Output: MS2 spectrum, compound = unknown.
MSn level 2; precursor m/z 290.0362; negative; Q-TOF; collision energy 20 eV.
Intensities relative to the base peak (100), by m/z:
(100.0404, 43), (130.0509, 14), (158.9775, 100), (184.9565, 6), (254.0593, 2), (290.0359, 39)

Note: [M-H]- assumed; M = 290.0362 + 1.0073 = 291.0435 Da.
Entry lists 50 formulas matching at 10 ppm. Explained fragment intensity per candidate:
C7H12ClF2N3O5 +0.4 ppm, 97%
C12H15Cl2NO3 +2.0 ppm, 100%
C11H15ClNO4P +2.6 ppm, 100%
Candidate C12H15Cl2NO3 preferred (+2.0 ppm, RDBE 5); candidates such as C11H15ClNO4P achieve the same coverage only with more heteroatom kinds.
Working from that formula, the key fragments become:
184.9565 C8H3Cl2O-, loss of C4H11NO2
158.9775 C7H5Cl2-, loss of C5H9NO3
130.0509 C5H8NO3-, loss of C7H6Cl2
100.0404 C4H6NO2-, loss of C8H8Cl2O
Fragment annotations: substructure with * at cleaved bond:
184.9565 *C(=O)Cc1cccc(Cl)c1Cl
158.9775 *Cc1cccc(Cl)c1Cl
130.0509 *C(=O)NC(C)(CO)CO
The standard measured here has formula C12H15Cl2NO3 and structure CC(CO)(CO)NC(=O)Cc1cccc(Cl)c1Cl.
